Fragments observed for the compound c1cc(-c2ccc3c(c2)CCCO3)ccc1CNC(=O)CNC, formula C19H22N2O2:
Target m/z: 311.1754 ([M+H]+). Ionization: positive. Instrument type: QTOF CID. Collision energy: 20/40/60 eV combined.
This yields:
strong (>30%): 223.113 [C16H15O+]
medium (5-30%): 195.081 [C14H11O+] 167.086 [C13H11+] 165.071 [C13H9+] 152.063 [C12H8+]
Ion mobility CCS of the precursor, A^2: 195.3
